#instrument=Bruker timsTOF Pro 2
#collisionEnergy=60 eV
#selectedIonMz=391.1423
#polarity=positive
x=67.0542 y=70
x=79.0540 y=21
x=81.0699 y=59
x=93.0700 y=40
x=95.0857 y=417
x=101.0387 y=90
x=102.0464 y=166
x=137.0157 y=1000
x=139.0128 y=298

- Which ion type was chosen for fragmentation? [M+H]+
- Which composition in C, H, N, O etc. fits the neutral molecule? C20H23ClN2O4
- Which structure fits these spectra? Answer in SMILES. C(C(=O)NCc1nc(C)c(-c2ccc(Cl)cc2)o1)C1CCC(C(=O)O)CC1
- Compound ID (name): 4-[({[5-(4-chlorophenyl)-4-methyl-1,3-oxazol-2-yl]methyl}carbamoyl)methyl]cyclohexane-1-carboxylic acid
